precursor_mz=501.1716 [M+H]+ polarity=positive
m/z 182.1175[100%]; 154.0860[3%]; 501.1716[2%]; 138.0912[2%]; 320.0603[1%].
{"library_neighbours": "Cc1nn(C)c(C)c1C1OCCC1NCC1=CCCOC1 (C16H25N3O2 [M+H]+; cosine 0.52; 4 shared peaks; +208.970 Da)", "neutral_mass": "500.1627", "candidate_formulas": "C28H27F3O3S (+2.0 ppm), C25H26ClFN4O4 (+3.3 ppm), C16H27F6N4O5P (+4.0 ppm), C22H27ClF6N2O2 (-4.4 ppm); 215 CHNOPSFCl formulas within 5 ppm", "formula": "C25H26ClFN4O4", "fragments": "182.1175 C10H16NO2+", "class": "Organoheterocyclic compounds > Diazanaphthalenes > Benzodiazines", "smiles": "COc1cc2ncnc(Nc3ccc(F)c(Cl)c3)c2cc1OCCN1CC2(CC2)C2(C1)OCCO2", "name": "Simotinib", "instrument": "Orbitrap ID-X", "collision_energy": "30% (normalized)"}
